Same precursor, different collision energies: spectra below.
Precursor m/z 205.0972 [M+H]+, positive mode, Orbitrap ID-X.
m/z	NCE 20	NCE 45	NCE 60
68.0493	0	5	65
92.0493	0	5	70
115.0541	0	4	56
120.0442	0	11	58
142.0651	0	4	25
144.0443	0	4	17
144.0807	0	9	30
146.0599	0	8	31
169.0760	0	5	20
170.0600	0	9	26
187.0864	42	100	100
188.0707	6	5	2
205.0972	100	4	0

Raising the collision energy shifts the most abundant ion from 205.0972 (C11H13N2O2+) to 187.0864 (C11H11N2O+).
What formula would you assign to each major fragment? 187.0864 C11H11N2O+, 170.0600 C11H8NO+, 169.0760 C11H9N2+, 144.0443 C9H6NO+, 142.0651 C10H8N+. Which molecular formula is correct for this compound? C11H12N2O2. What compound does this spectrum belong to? Pegamine. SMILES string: OCCCc1nc(O)c2ccccc2n1. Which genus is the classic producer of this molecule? Peganum.
